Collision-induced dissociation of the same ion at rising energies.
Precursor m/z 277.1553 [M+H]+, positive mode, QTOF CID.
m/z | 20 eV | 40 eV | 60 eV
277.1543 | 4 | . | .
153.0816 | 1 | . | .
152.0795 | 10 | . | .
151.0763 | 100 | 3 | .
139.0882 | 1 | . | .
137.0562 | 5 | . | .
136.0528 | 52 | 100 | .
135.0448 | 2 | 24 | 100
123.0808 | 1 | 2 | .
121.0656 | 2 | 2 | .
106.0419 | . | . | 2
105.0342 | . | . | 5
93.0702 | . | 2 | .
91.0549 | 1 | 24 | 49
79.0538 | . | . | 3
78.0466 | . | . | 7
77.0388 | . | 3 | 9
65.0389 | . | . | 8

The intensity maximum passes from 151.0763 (C9H11O2+) at low energy to 135.0448 (C8H7O2+) at high energy.
FRAGMENTS: 151.0763 C9H11O2+; 136.0528 C8H8O2+; 135.0448 C8H7O2+; 91.0549 C7H7+
FORMULA: C15H20N2O3
SMILES: COc1cccc(CNc2cc(C(C)C)on2)c1OC
